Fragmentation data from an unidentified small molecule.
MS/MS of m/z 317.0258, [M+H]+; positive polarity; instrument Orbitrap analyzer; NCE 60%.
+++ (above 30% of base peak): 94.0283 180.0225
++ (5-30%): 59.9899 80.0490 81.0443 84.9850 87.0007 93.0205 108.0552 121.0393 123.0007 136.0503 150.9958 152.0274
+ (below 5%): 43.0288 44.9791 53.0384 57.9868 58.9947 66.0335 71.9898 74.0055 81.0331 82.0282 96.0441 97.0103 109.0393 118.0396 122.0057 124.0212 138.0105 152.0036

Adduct [M+H]+ -> M = 317.0258 - 1.0073 = 316.0185 Da
How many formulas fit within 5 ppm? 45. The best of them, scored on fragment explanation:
C14H9ClN4OS -0.1 ppm, 100%
C13H9N4O2PS +0.4 ppm, 100%
C9H6F2N6O3S -1.6 ppm, 100%
C12H5FN6O2S +2.1 ppm, 100%
C10H10FN4O3PS -3.2 ppm, 100%
Fragment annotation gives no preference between C14H9ClN4OS and C13H9N4O2PS; C14H9ClN4OS is the formula (-0.1 ppm, RDBE 12).
Main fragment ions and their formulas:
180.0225 C7H6N3OS+, loss of C7H4ClN
152.0274 C6H6N3S+, loss of C8H4ClNO
150.9958 C6H3N2OS+, loss of C8H7ClN2
136.0503 C6H6N3O+, loss of C8H4ClNS
108.0552 C5H6N3+, loss of C9H4ClNOS
Structural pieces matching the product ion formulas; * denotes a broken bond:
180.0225 *CSc1nnc(-c2ccco2)n1*
136.0503 *c1nnc(-c2ccco2)n1*
The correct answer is 6-(2-chlorophenyl)-3-(furan-2-yl)-7H-[1,2,4]triazolo[3,4-b][1,3,4]thiadiazine, C14H9ClN4OS, SMILES c1(Cl)ccccc1C1=Nn2c(nnc2-c2ccco2)SC1.
